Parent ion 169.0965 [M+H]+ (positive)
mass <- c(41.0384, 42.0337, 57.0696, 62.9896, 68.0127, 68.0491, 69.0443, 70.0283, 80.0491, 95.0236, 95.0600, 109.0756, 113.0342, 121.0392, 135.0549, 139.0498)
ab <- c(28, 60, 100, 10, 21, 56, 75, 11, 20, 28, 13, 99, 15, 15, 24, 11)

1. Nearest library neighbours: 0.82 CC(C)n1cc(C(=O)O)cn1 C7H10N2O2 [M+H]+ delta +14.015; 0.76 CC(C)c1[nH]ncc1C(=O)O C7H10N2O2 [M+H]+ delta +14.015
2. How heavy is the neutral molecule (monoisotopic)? 168.0899
3. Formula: C8H12N2O2
4. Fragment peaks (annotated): 109.0756 C6H9N2+; 95.0236 C4H3N2O+; 69.0443 C3H5N2+; 57.0696 C4H9+; 41.0384 C3H5+
5. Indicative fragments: 57.0696 = butyl cation
6. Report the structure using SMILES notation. CC(C)(C)c1[nH]ncc1C(=O)O
7. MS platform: Orbitrap ID-X
8. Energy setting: NCE 60%
